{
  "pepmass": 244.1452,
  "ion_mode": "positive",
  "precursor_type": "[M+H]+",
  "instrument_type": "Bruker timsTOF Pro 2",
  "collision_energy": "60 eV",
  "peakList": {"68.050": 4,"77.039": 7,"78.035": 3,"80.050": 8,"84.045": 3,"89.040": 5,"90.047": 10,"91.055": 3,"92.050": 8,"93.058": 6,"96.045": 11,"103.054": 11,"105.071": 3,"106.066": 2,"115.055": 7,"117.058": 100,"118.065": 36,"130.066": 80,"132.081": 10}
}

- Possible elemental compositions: C11H18FN3O2 (-1.6 ppm), C6H19ClFN7 (+1.9 ppm), C14H17N3O (+3.1 ppm), C12H22NO2P (-3.7 ppm), C9H17F4N3 (+8.5 ppm); 8 CHNOPSFCl formulas within 10 ppm
- State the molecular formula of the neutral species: C14H17N3O
- Structure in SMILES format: Cc1cnc(CN2CCCC2c2cccnc2)o1
